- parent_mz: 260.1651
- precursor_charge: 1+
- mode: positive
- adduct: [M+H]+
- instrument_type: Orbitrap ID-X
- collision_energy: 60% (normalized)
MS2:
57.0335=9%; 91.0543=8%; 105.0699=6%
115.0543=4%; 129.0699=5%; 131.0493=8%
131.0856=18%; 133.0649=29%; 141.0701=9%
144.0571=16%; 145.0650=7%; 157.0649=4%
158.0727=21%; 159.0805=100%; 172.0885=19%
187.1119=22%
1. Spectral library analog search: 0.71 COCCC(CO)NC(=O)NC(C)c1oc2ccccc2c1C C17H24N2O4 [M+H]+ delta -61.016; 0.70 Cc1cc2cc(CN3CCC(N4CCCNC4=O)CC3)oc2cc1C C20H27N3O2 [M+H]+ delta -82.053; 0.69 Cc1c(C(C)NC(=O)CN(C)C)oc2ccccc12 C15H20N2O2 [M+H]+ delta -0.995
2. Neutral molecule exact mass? 259.1572
3. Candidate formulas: C9H21N7S (-0.4 ppm), C13H22FNO3 (-2.1 ppm), C16H21NO2 (+2.3 ppm), C6H19F2N7O2 (+3.8 ppm)
4. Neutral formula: C16H21NO2
5. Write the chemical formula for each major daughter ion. 187.1119 C13H15O+; 159.0805 C11H11O+; 133.0649 C9H9O+
6. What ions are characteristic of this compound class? 91.0543 = benzyl/tropylium
7. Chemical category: Benzenoids / Indanes
8. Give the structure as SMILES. CCC(=O)NCCC1CCc2ccc3c(c21)CCO3
9. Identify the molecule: Ramelteon
